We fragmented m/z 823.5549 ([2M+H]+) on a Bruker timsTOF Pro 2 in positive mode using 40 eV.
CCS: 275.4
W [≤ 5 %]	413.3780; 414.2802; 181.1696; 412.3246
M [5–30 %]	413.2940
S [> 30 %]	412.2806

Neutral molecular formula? C22H33N7O. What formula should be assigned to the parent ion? C44H67N14O2+. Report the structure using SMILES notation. Cc1cc(C)nc(-n2nc(C)cc2NC(=O)CN2CCCC3(CCN(C)CC3)C2)n1.
